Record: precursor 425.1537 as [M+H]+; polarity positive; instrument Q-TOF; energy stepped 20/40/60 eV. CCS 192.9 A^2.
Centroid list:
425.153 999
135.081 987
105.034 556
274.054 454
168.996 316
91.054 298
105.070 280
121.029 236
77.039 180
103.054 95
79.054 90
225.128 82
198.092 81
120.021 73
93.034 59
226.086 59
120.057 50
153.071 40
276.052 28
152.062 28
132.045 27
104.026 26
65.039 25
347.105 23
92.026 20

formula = C23H24N2O4S
smiles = COc1ccccc1CCNC(=O)c1cccc(S(=O)(=O)NCc2ccccc2)c1
